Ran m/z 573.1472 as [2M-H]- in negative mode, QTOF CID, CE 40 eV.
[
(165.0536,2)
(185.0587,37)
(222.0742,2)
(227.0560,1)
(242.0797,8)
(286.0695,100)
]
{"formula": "C13H12F3NO3", "fragments": "286.0695 C13H11F3NO3-, 242.0797 C12H11F3NO-, 185.0587 C10H8F3-", "rdbe": "7", "smiles": "C1C(=O)N(C)C(c2ccc(C(F)(F)F)cc2)C1C(=O)O"}
